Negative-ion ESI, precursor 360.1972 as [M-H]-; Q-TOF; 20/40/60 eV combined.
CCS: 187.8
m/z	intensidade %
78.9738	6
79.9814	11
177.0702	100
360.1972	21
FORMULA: C16H31N3O4S
FRAGMENTS: 177.0702 C6H13N2O2S-, 79.9814 H2NO2S-, 78.9738 HNO2S-
SMILES: NS(=O)(=O)CC1CCN(C(=O)NCCOC2CCCCCC2)CC1
NAME: N-[2-(cycloheptyloxy)ethyl]-4-(sulfamoylmethyl)piperidine-1-carboxamide
